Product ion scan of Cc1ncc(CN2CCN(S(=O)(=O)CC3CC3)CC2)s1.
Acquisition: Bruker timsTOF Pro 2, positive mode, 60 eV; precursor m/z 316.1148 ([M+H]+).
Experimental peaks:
112.0221: 1.00 <C5H6NS+>, 70.9960: 0.22 <C3H3S+>, 100.0224: 0.06 <C4H6NS+>
